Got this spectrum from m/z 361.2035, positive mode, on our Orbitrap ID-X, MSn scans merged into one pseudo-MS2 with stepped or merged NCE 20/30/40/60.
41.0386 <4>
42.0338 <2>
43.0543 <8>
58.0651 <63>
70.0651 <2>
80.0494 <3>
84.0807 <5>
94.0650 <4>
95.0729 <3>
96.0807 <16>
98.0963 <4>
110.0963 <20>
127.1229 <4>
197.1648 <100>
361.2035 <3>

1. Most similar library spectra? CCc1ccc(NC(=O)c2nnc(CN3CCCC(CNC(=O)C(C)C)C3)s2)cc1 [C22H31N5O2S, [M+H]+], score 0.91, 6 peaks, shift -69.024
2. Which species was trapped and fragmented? [M+H]+
3. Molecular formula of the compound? C19H25FN4O2
4. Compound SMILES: CC(C)C(=O)NCC1CCCN(Cc2nc(-c3ccc(F)cc3)no2)C1
